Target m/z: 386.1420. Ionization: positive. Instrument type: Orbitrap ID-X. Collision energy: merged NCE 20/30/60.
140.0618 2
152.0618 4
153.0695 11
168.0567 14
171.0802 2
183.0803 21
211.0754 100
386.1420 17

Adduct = [M+H]+
Formula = C21H23NO4S
Fragments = 211.0754 C14H11O2+; 183.0803 C13H11O+; 168.0567 C12H8O+
Groups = ester, amide, methoxy, thioether, benzene ring, pyrrolidine
Smiles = COC(=O)CSC1CCN(C(=O)c2ccc(-c3cccc(OC)c3)cc2)C1
